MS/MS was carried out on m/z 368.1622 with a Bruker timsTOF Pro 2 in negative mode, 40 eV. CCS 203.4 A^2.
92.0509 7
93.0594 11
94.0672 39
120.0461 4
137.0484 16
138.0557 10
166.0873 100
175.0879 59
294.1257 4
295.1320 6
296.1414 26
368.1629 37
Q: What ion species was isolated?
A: [M-H]-
Q: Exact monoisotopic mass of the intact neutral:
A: 369.1689
Q: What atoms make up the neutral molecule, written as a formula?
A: C20H23N3O4
Q: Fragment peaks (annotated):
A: 296.1414 C17H18N3O2-, 175.0879 C10H11N2O-, 166.0873 C9H12NO2-, 137.0484 C7H7NO2-, 94.0672 C6H8N-
Q: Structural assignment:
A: CCOC(=O)c1c(C)[nH]c(C(=O)Nc2ccc(N3CCCC3=O)cc2)c1C
